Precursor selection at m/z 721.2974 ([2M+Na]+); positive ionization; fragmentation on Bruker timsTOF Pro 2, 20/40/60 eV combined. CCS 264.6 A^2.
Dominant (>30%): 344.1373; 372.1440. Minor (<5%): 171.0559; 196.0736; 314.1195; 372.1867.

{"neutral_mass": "349.1539", "formula": "C19H19N5O2", "precursor_ion": "C38H38N10NaO4+", "name": "N-[2-(2-methoxyphenyl)cyclopropyl]-2-(5-phenyl-2H-1,2,3,4-tetrazol-2-yl)acetamide", "smiles": "COc1ccccc1C1CC1NC(=O)Cn1nnc(-c2ccccc2)n1"}
